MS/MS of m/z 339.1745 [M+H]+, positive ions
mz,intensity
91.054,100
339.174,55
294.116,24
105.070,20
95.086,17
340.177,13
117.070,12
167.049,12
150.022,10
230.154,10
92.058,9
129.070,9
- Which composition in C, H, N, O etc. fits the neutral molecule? C17H26N2O3S
- formula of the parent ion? C17H27N2O3S+
- Annotated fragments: 294.116 C15H20NO3S+, 105.070 C8H9+, 91.054 C7H7+
- From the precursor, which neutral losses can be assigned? C2H7N (dimethylamine or ethylamine) to 294.116
- Which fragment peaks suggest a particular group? 91.054 = benzyl/tropylium
- Assigned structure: CN(C)S(=O)(=O)CC(=O)NCC1CCC(c2ccccc2)CC1
- Common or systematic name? 2-(dimethylsulfamoyl)-N-[(4-phenylcyclohexyl)methyl]acetamide
- Instrument: Bruker timsTOF Pro 2
- Energy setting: 20/40/60 eV combined
- CCS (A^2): 191.0
